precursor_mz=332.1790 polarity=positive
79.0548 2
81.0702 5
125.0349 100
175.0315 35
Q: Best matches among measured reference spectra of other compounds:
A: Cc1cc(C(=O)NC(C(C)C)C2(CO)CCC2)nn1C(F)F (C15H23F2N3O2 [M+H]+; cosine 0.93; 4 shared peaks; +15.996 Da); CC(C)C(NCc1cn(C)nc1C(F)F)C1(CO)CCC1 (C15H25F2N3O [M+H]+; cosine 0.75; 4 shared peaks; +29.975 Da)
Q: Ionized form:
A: [M+H]+
Q: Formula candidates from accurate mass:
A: C14H28ClF2NO3 (-2.6 ppm), C15H23F2N3O3 (+2.9 ppm), C16H30NO2PS (-5.3 ppm); 35 CHNOPSFCl formulas within 10 ppm
Q: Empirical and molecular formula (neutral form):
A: C15H23F2N3O3
Q: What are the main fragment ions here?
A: 175.0315 C6H5F2N2O2+, 125.0349 C5H5N2O2+, 81.0702 C6H9+
Q: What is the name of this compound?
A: N-(2-cyclohexyl-1-hydroxypropan-2-yl)-5-(difluoromethoxy)-1-methyl-1H-pyrazole-3-carboxamide
Q: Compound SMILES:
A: c1(OC(F)F)cc(C(=O)NC(C)(CO)C2CCCCC2)nn1C
Q: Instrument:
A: Bruker timsTOF Pro 2
Q: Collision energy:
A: 60 eV
Q: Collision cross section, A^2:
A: 178.7
